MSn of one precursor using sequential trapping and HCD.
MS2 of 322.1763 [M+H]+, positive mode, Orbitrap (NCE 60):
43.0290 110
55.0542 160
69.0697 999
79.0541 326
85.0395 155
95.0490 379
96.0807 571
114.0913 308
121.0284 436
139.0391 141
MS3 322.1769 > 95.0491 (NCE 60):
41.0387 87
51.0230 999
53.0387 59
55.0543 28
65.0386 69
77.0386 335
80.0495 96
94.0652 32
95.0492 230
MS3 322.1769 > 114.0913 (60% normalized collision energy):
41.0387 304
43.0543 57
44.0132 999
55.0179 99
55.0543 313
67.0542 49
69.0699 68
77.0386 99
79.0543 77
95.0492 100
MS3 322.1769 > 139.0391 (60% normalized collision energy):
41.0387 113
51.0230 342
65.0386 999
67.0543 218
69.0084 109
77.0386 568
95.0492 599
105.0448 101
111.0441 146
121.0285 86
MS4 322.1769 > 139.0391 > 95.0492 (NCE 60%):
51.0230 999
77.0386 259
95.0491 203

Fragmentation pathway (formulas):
C16H24N3O4+ -(C10H17N3O3)-> C6H7O+
C16H24N3O4+ -(C9H17N3O)-> C7H7O3+ -(CO2)-> C6H7O+
Question: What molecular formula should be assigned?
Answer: C16H23N3O4
Question: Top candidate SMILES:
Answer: CCOC(=O)c1ccc(OC(=O)CCCCCN=C(N)N)cc1
Question: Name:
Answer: gabexate
